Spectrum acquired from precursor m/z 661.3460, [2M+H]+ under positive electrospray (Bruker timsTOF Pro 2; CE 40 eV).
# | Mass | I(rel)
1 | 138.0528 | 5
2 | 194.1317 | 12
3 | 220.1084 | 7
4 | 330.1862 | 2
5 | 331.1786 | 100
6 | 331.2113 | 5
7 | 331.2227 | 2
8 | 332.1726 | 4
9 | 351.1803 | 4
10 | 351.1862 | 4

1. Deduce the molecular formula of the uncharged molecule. C17H22N4O3
2. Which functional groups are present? amide, pyrrolidine
3. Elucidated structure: Cc1noc(C23CCCC2CN(C(=O)c2conc2C(C)C)C3)n1
